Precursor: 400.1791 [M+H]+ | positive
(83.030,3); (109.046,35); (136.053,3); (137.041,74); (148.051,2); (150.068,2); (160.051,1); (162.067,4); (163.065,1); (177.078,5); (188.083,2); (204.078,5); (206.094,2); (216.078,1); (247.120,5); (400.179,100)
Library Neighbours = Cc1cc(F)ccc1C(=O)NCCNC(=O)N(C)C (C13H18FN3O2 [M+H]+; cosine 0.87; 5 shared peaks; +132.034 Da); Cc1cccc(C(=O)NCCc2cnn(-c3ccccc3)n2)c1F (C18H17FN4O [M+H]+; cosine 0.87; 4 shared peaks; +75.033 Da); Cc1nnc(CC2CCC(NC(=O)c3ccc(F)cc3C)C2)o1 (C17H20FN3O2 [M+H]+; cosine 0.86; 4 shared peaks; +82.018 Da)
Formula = C20H22FN5O3
Diagnostic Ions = 109.046 = fluorobenzyl
Rdbe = 12
Name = 3-fluoro-2-methyl-N-[1-(4-{3-methyl-[1,2]oxazolo[5,4-d]pyrimidin-4-yl}morpholin-2-yl)ethyl]benzamide
Smiles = Cc1c(F)cccc1C(=O)NC(C)C1CN(c2ncnc3onc(C)c23)CCO1
Instrument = Bruker timsTOF Pro 2
Collision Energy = stepped 20/40/60 eV
Ccs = 194.2
